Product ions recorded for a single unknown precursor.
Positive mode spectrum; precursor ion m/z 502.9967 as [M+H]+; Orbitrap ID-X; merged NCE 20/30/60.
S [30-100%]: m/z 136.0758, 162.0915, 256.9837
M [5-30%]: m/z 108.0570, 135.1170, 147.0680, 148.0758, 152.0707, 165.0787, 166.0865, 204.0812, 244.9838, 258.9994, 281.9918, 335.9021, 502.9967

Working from [M+H]+: M = 502.9967 - 1.0073 = 501.9894 Da.
Allowing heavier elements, C22H20Br2N2O2 fits at +0.5 ppm (RDBE 13).
Interpreting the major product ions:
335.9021 C13H8Br2N+, loss of C9H13NO2
281.9918 C15H9BrN+, loss of C7H12BrNO2
258.9994 C13H10BrN+, loss of C9H11BrNO2
256.9837 C13H8BrN+, loss of C9H13BrNO2
166.0865 C9H12NO2+, loss of C13H9Br2N
162.0915 C10H12NO+, loss of C12H9Br2NO
152.0707 C8H10NO2+, loss of C14H11Br2N
148.0758 C9H10NO+, loss of C13H11Br2NO
136.0758 C8H10NO+, loss of C14H11Br2NO
Product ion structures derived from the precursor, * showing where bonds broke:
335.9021 *Cn1c2ccc(Br)cc2c2cc(Br)ccc21
166.0865 *C(O)CNc1cccc(OC)c1
162.0915 *CC(*)CNc1cccc(OC)c1
152.0707 *Oc1cccc(NCC(*)O)c1
What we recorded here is P7C3-OMe, with formula C22H20Br2N2O2 and SMILES c12ccc(Br)cc1c1cc(Br)ccc1n2CC(O)CNc1cccc(OC)c1.
